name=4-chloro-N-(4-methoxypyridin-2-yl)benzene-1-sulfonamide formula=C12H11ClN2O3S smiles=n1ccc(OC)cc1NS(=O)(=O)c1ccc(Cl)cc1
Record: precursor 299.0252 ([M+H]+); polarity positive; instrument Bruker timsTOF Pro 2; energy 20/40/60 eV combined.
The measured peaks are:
|m/z|Rel. Int.|Annotation|
|:-:|:-:|:-:|
|299.026|100|C12H12ClN2O3S+|
|124.064|70|C6H8N2O+|
|95.061|21|C5H7N2+|
|111.000|18|C6H4Cl+|
|123.056|10|C6H7N2O+|
|174.962|9|C6H4ClO2S+|
|94.053|8|C5H6N2+|
|97.053|7||
|78.034|6|C5H4N+|
|233.048|6||
|82.029|6||
|108.045|6|C6H6NO+|
Collision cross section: 164.9
